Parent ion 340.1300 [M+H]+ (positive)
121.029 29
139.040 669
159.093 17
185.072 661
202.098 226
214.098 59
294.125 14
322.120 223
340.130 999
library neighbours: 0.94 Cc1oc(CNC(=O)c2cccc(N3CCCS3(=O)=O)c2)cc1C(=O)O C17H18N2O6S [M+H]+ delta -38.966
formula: C18H17N3O4
fragments: 202.098 C11H12N3O+, 185.072 C11H9N2O+, 139.040 C7H7O3+
groups: carboxylic acid; amide; benzene ring; furan; pyrazole
smiles: o1c(CNC(=O)c2cnn(-c3ccccc3)c2C)cc(C(=O)O)c1C
instrument: Bruker timsTOF Pro 2
collision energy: 20 eV
ccs: 191.7
